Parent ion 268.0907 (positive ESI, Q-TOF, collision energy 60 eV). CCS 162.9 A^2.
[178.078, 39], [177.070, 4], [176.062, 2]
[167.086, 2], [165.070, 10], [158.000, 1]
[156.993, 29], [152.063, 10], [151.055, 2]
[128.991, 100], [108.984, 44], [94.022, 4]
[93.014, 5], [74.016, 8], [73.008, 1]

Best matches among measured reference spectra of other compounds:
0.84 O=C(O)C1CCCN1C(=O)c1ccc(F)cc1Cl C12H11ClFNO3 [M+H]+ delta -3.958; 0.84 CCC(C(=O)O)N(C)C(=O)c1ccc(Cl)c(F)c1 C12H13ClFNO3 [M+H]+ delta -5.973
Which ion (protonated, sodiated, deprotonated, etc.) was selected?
[M+H-H2O]+
Which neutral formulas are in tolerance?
C14H17ClFNO2 (+2.8 ppm), C7H19N5O3S2 (+3.7 ppm), C12H13F2N3O3 (+5.2 ppm), C15H12FN3O2 (+9.2 ppm); 31 CHNOPSFCl formulas within 10 ppm
Formula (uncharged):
C14H17ClFNO2
Rings/DBs:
6
Write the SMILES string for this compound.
N1(C(=O)c2ccc(F)c(Cl)c2)CCCC1C(C)(C)O
